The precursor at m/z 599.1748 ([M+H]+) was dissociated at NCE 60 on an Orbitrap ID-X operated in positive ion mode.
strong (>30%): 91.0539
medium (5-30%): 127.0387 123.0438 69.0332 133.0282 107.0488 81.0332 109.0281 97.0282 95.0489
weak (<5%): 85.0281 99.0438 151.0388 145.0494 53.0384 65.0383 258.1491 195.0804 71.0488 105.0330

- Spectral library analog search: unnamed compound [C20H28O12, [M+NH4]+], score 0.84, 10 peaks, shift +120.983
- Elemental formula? C30H30O13
- Which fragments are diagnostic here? 91.0539 = benzyl/tropylium
- Give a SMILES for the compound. O=C1C=CC(O)(CC(=O)OCC2OC(OC(=O)CC3(O)C=CC(=O)C=C3)C(OC(=O)Cc3ccccc3)C(O)C2O)C=C1
- Which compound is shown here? Jacaglabroside b
- Natural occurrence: Jacaranda glabra
